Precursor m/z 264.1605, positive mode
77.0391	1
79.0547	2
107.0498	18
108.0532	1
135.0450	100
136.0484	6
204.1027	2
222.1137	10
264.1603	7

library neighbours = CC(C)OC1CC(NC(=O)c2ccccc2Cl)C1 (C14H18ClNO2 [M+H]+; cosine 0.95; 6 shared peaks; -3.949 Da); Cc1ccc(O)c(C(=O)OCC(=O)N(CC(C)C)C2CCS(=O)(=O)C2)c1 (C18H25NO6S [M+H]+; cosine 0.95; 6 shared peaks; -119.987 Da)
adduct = [M+H]+
candidate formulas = C12H22FNO4 (-0.2 ppm), C15H21NO3 (+4.1 ppm), C13H23F2NS (+4.9 ppm), C13H18FN5 (-5.3 ppm); 10 CHNOPSFCl formulas within 10 ppm
formula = C15H21NO3
fragments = 222.1137 C12H16NO3+; 135.0450 C8H7O2+; 107.0498 C7H7O+
neutral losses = C3H6 (propene) to 222.1137
smiles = O(C(C)C)C1CC(NC(=O)c2ccoc2C2CC2)C1
instrument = Bruker timsTOF Pro 2
collision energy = 20 eV
